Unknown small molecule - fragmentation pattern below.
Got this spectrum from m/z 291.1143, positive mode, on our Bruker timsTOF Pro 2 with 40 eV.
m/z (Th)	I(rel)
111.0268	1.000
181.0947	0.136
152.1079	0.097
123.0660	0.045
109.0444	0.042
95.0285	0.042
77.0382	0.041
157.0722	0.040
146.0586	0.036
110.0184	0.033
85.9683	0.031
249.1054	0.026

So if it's [M+Na]+, the molecule itself is 291.1143 - 22.9892 = 268.1251 Da.
Searched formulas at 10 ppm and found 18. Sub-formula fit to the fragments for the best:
C13H20N2O2S +2.0 ppm, 100%
C8H15F3N6O -3.2 ppm, 85%
C10H18F2N2O4 +6.0 ppm, 86%
The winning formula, C13H20N2O2S, shows a +2.0 ppm deviation and RDBE 5.
Formulas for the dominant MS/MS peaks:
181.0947 C7H14N2NaO2+, loss of C6H6S
157.0722 C8H10N2Na+, loss of C5H10O2S
123.0660 C5H10NNaO+, loss of C8H10NOS
111.0268 C6H7S+, loss of C7H13N2NaO2
110.0184 C6H6S+, loss of C7H14N2NaO2
Interpreted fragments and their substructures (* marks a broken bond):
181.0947 *N(C)C(=O)C(C)(C)NC(C)=O
123.0660 *C(C)(C)NC(C)=O
111.0268 *Cc1ccc(C)s1
110.0184 *Cc1ccc(C)s1
Our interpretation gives 2-acetamido-N,2-dimethyl-N-[(5-methylthiophen-2-yl)methyl]propanamide (C13H20N2O2S): CC(=O)NC(C)(C)C(=O)N(C)Cc1ccc(C)s1
